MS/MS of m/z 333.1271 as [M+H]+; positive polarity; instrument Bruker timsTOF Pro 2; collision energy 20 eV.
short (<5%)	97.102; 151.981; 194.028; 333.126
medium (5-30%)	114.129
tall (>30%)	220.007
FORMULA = C17H20N2O3S
SMILES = CC1CCC(NC(=O)c2sccc2NC(=O)c2ccoc2)CC1
